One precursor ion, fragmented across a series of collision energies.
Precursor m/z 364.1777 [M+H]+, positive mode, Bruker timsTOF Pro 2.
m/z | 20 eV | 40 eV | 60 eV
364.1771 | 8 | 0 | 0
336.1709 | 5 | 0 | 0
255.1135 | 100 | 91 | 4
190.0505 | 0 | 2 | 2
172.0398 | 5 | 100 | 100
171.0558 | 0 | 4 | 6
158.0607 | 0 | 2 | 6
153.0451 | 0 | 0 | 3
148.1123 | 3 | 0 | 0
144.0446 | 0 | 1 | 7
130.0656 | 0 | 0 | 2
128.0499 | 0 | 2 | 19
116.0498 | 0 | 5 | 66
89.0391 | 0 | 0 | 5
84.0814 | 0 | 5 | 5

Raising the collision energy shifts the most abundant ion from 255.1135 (C15H15N2O2+) to 172.0398 (C10H6NO2+).
FRAGMENTS	255.1135 C15H15N2O2+; 172.0398 C10H6NO2+; 128.0499 C9H6N+; 116.0498 C8H6N+
FORMULA	C20H21N5O2
NAME	3-[(2S)-2-[(4-cyclopropyl-1H-1,2,3-triazol-1-yl)methyl]pyrrolidine-1-carbonyl]-1,2-dihydroquinolin-2-one
SMILES	O=C(c1cc2ccccc2[nH]c1=O)N1CCCC1Cn1cc(C2CC2)nn1
